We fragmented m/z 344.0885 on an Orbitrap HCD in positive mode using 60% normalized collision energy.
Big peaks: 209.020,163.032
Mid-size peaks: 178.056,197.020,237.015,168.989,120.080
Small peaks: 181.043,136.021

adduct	[M+H]+
neutral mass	343.0813
precursor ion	C17H18N3OS2+
fragments	237.015 C10H9N2OS2+; 209.020 C9H9N2S2+; 197.020 C8H9N2S2+; 163.032 C8H7N2S+; 120.080 C8H10N+
formula	C17H17N3OS2
rdbe	11
groups	amide; thioether; benzene ring; thiophene; pyrimidine
smiles	Cc1ccccc1NC(=O)CSc1ncnc2sc(C)c(C)c12
